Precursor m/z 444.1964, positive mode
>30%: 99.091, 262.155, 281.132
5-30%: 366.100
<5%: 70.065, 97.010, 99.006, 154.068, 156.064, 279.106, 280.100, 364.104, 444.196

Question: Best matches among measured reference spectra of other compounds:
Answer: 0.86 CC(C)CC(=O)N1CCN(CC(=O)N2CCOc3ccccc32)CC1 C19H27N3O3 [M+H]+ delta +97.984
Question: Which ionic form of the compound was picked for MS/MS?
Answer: [M+H]+
Question: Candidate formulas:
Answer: C19H36F2NO2PS2 (-0.4 ppm), C26H28F3NS (-0.7 ppm), C20H36ClF2NOS2 (-0.8 ppm), C21H23F2N7O2 (+2.2 ppm); 75 CHNOPSFCl formulas within 5 ppm
Question: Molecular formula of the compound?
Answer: C21H23F2N7O2
Question: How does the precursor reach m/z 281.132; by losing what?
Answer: C9H9NO2
Question: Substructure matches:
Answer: tertiary amine; urea; benzene ring; piperazine; aryl fluoride
Question: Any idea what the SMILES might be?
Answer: CCOc1ccccc1NC(=O)N1CCN(Cc2nnnn2-c2ccc(F)c(F)c2)CC1
Question: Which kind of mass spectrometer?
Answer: Orbitrap ID-X
Question: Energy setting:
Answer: NCE 15
